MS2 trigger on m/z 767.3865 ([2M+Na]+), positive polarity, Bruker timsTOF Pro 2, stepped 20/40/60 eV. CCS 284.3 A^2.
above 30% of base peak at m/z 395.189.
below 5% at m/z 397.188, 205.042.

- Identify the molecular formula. C20H28N4OS
- Putative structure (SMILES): c1ccc(C)c(C)c1N1CCN(C(=O)NCCc2ncc(CC)s2)CC1
